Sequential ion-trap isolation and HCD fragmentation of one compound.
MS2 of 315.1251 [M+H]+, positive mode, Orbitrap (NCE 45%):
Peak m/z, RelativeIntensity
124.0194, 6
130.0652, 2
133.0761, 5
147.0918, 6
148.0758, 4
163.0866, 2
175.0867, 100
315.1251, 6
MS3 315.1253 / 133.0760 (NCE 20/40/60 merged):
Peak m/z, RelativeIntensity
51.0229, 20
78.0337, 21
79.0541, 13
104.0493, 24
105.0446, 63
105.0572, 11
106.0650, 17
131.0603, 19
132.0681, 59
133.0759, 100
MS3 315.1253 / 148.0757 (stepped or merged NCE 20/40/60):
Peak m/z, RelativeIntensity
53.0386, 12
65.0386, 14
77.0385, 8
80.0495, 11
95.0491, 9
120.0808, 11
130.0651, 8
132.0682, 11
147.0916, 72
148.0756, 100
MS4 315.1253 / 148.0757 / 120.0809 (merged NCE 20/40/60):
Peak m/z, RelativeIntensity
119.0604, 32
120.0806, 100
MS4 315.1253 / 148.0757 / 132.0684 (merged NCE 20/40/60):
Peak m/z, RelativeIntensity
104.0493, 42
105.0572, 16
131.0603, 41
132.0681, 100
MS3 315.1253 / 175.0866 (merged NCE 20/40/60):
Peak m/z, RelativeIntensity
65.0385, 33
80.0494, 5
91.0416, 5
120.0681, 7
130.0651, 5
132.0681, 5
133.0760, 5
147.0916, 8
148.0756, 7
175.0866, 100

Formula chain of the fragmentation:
C16H16FN4O2+, minus C8H7FN2O2 gives C8H9N2+
C16H16FN4O2+, minus C6H5FN2O gives C10H11N2O+
- Proposed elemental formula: C16H15FN4O2
- Structure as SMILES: O=C(NCc1cncc(N2CCCC2=O)c1)c1cncc(F)c1
- Compound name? 5-fluoro-N-{[5-(2-oxopyrrolidin-1-yl)pyridin-3-yl]methyl}pyridine-3-carboxamide
